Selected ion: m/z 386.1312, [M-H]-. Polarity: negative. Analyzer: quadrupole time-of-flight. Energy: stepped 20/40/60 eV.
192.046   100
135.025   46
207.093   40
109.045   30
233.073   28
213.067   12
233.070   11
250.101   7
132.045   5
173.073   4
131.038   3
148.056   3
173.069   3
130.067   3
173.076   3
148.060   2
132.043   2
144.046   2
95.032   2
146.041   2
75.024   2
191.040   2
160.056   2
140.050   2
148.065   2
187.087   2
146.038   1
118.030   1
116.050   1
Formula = C20H19F2N3O3
Fragments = 233.073 C12H10FN2O2-, 213.067 C12H9N2O2-, 192.046 C10H7FNO2-, 135.025 C8H4FO-, 109.045 C7H6F-
Name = 2-(3-fluorophenyl)-N-{2-[2-(2-fluorophenyl)-3-oxopiperazin-1-yl]-2-oxoethyl}acetamide
Smiles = O=C(Cc1cccc(F)c1)NCC(=O)N1CCNC(=O)C1c1ccccc1F
